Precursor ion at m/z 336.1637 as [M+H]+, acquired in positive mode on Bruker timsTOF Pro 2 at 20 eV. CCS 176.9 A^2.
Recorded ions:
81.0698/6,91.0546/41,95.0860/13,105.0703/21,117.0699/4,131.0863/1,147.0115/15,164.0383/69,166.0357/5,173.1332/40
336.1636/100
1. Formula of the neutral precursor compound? C18H25NO3S
2. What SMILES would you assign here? O=C(NC1CCCCC1Cc1ccccc1)C1CCS(=O)(=O)C1
